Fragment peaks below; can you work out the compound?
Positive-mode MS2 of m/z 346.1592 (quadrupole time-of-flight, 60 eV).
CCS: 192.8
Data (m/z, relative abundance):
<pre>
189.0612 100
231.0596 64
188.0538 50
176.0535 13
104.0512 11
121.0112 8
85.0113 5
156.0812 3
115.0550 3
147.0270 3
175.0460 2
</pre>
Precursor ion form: [M+H]+
Assigned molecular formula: C18H23N3O2S
In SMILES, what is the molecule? Cc1nc(-c2ccccc2)sc1CNC(=O)NC1CCC(O)CC1
Substance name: 1-(4-hydroxycyclohexyl)-3-[(4-methyl-2-phenyl-1,3-thiazol-5-yl)methyl]urea
